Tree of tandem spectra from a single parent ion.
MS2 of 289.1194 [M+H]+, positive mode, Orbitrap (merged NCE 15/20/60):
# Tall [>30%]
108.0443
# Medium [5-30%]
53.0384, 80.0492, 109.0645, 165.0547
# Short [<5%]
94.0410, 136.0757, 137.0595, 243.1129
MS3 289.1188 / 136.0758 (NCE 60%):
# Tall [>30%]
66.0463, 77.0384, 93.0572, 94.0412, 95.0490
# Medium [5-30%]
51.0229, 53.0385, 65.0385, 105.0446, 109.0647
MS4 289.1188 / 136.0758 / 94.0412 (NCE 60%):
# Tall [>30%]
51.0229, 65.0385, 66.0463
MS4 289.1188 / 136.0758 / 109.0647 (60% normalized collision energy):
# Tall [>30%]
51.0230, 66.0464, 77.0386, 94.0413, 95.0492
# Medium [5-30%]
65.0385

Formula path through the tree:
C15H17N2O4+, minus C7H7NO3 gives C8H10NO+, minus C2H4N gives C6H6O+
C15H17N2O4+, minus C7H7NO3 gives C8H10NO+, minus CHN gives C7H9O+
formula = C15H16N2O4
smiles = COc1ccc(C(NC(=O)c2c[nH]cc2C)C(=O)O)cc1
